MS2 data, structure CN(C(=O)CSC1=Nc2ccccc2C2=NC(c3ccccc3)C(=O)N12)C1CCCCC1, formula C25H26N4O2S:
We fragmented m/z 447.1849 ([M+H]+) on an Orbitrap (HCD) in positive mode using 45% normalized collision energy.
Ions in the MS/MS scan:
[83.085, 287] C6H11+
[88.021, 115] C3H6NS+
[112.112, 442] C7H14N+
[126.127, 307] C8H16N+
[170.100, 167] C9H16NS+
[203.027, 116] C10H7N2OS+
[234.102, 110] C15H12N3+
[262.098, 383] C16H12N3O+
[273.090, 177]
[274.098, 159]
[278.075, 314] C16H12N3S+
[284.072, 135]
[292.055, 100]
[306.070, 1000] C17H12N3OS+
[334.064, 737] C18H12N3O2S+
[447.185, 252] C25H27N4O2S+
